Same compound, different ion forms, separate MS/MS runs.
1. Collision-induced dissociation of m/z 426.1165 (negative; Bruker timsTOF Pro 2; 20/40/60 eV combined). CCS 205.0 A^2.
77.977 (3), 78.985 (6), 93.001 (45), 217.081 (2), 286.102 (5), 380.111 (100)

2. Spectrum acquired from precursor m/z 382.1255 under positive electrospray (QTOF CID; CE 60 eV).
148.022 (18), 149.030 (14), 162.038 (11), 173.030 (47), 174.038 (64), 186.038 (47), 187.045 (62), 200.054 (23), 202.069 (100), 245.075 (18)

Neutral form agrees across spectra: 381.1183 from 426.1165 as [M+HCOO]-; 381.1182 from 382.1255 as [M+H]+.
{"formula": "C17H23N3O3S2", "fragments": "from the [M+H]+ precursor, 245.075 C13H13N2OS+, 202.069 C12H12NS+, 200.054 C12H10NS+, 186.038 C11H8NS+, 174.038 C10H8NS+", "smiles": "CC(CS(C)(=O)=O)NC(=O)N1CCC(c2nc3ccccc3s2)CC1"}
